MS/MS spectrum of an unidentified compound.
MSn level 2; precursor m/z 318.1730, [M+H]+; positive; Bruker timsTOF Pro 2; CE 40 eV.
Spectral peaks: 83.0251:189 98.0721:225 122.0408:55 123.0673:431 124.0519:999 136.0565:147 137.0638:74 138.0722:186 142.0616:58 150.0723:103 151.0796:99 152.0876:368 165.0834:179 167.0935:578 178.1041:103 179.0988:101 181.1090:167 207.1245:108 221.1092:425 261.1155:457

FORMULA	C16H20FN5O
SMILES	n1(C)nc(C)nc1C(=O)N1CCN(c2cccc(F)c2)CC1C
